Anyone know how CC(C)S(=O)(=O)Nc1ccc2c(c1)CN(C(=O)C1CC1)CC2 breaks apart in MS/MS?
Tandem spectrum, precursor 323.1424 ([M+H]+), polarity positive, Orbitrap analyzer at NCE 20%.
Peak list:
M/Z	69.0332	105.0332	175.0864	216.1257	217.1334	255.1159	281.0956	323.1423
I(rel)	4	3	3	6	5	11	5	100
